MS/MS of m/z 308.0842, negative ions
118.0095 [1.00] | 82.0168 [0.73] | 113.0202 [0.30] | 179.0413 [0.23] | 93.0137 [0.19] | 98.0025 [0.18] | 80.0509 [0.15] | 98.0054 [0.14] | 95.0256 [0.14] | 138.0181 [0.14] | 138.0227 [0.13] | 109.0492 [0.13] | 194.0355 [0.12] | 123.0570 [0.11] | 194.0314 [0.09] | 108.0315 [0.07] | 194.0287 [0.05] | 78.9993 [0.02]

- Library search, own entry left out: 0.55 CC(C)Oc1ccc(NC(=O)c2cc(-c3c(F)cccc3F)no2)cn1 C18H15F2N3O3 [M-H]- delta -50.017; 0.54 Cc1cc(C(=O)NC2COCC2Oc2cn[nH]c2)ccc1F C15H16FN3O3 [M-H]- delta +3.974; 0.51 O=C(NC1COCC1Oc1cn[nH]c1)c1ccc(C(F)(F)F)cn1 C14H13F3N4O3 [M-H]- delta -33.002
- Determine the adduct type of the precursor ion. [M-H]-
- Formulas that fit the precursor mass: C14H13F2N3O3 (-3.3 ppm), C10H9F2N9O (+5.4 ppm), C8H19Cl2F2N5O (-6.5 ppm), C10H17FN3O5P (+8.1 ppm); 47 CHNOPSFCl formulas within 10 ppm
- Give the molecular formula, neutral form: C14H13F2N3O3
- Looking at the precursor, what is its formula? C14H12F2N3O3-
- Label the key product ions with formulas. 194.0314 C9H4F2N2O-; 179.0413 C9H5F2N2-; 113.0202 C6H3F2-; 108.0315 C5H4N2O-; 95.0256 C4H3N2O-; 93.0137 C6H2F-; 82.0168 C3H2N2O-; 80.0509 C5H6N-
- Anyone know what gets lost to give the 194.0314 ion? C5H8NO2
- Note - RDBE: 9
- What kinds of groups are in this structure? carboxylic acid; tertiary amine; benzene ring; pyrrolidine; aryl fluoride
- Annotation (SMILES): O=C(O)C1CCCN1Cc1nc(-c2ccc(F)c(F)c2)no1
- Which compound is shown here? (2R)-1-{[3-(3,4-difluorophenyl)-1,2,4-oxadiazol-5-yl]methyl}pyrrolidine-2-carboxylic acid
- MS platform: Bruker timsTOF Pro 2
- CE: 60 eV
- Collision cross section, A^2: 176.7
